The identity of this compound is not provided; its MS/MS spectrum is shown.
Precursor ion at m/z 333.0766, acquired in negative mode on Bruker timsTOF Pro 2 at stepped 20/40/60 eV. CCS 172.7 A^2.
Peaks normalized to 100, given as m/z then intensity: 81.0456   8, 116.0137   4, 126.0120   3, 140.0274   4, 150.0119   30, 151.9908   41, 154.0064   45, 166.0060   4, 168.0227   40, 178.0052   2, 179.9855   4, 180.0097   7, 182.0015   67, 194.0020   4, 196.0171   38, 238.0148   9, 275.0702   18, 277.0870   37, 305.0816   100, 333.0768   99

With [M-H]- as the ion type, we get M = 333.0766 + 1.0073 = 334.0839.
Mass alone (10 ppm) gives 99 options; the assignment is C15H15ClN4O3, error +1.8 ppm, RDBE 10.
How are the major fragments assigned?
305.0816 C14H14ClN4O2-, loss of carbon monoxide (CO)
182.0015 C8H5ClNO2-, loss of C7H9N3O
168.0227 C8H7ClNO-, loss of C7H7N3O2
154.0064 C7H5ClNO-, loss of C8H9N3O2
151.9908 C7H3ClNO-, loss of C8H11N3O2
Fragments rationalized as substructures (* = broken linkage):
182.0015 *N1C(=O)COc2ccc(Cl)cc21
Answer: 2-(6-chloro-3-oxo-3,4-dihydro-2H-1,4-benzoxazin-4-yl)-N-[(1-methyl-1H-pyrazol-5-yl)methyl]acetamide; C15H15ClN4O3; n1ccc(CNC(=O)CN2C(=O)COc3ccc(Cl)cc32)n1C
